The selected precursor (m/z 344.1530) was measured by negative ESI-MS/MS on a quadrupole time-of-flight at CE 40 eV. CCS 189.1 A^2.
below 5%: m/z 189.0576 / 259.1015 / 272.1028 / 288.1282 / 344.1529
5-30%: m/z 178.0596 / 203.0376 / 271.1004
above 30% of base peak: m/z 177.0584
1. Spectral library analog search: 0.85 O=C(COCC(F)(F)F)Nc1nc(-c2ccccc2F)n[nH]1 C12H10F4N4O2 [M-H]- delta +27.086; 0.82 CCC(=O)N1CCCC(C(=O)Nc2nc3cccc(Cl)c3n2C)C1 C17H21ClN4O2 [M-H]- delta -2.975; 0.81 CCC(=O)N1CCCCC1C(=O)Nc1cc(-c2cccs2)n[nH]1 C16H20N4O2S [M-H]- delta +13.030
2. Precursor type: [M-H]-
3. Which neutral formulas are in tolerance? C17H20FN5O2 (+0.5 ppm), C12H21ClFN9 (+3.0 ppm), C12H23N7O3S (+5.7 ppm); 47 CHNOPSFCl formulas within 10 ppm
4. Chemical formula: C17H20FN5O2
5. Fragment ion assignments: 271.1004 C14H12FN4O-, 203.0376 C9H4FN4O-, 177.0584 C8H6FN4-
6. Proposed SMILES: c1(NC(=O)C2CCCN(C(=O)CC)C2)nc(-c2ccccc2F)n[nH]1
